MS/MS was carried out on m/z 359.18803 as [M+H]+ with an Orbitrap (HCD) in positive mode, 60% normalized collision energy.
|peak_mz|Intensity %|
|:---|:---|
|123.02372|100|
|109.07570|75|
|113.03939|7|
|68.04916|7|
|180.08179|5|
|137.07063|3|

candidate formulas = C19H23FN4O2 (+0.7 ppm), C21H27ClN2O (-1.2 ppm), C16H24F2N4O3 (-2.5 ppm), C22H22N4O (+3.9 ppm), C14H23F5N4O (+4.3 ppm); 29 CHNOPSFCl formulas within 5 ppm
formula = C19H23FN4O2
fragments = 180.08179 C10H11FNO+; 137.07063 C7H9N2O+; 123.02372 C7H4FO+; 109.07570 C6H9N2+; 68.04916 C4H6N+
groups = amide, benzene ring, pyrazole, aryl fluoride
smiles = c1(C)[nH]nc(C)c1CC(=O)N1CCCN(C(=O)c2ccc(F)cc2)CC1
